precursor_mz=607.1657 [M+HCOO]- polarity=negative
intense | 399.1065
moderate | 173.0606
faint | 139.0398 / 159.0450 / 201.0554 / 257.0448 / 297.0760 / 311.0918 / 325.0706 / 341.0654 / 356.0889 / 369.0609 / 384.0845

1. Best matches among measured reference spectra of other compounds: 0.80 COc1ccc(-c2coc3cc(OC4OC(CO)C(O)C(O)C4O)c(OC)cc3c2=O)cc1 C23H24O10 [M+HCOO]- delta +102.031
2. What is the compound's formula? C27H30O13
3. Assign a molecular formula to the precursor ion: C28H31O15-
4. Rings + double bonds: 13
5. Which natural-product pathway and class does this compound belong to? Shikimates and Phenylpropanoids / Lignans / Arylnaphthalene and aryltetralin lignans
6. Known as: alpha-peltatin-beta-D-glucoside
7. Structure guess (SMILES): COc1cc(C2c3cc4c(c(OC5OC(CO)C(O)C(O)C5O)c3CC3COC(=O)C32)OCO4)cc(OC)c1O
8. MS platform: Orbitrap ID-X
9. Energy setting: stepped or merged NCE 20/30/60
